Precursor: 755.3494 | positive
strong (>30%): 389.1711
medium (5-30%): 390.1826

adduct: [2M+Na]+
formula: C19H22N6O2
instrument: Bruker timsTOF Pro 2
collision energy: 60 eV
ccs: 269.1
